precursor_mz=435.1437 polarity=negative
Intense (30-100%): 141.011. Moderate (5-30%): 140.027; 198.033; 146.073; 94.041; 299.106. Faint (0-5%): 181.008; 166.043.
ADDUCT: [M+HCOO]-
NEUTRAL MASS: 390.1459
CANDIDATE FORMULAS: C25H23FOS (+0.3 ppm), C19H23ClN4O3 (-1.0 ppm), C11H20FN10O3P (+3.5 ppm), C22H19FN4O2 (-9.5 ppm); 135 CHNOPSFCl formulas within 10 ppm
FORMULA: C19H23ClN4O3
FRAGMENTS: 299.106 C16H16ClN4-, 198.033 C9H9ClNO2-, 181.008 C9H6ClO2-, 146.073 C8H8N3-, 141.011 C7H6ClO-, 140.027 C7H7ClN-, 94.041 C4H4N3-
SMILES: COC1CC(CNC(=O)COc2ccc(Cl)cc2C)N(c2ccncn2)C1
INSTRUMENT: Bruker timsTOF Pro 2
COLLISION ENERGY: 40 eV
CCS: 201.1
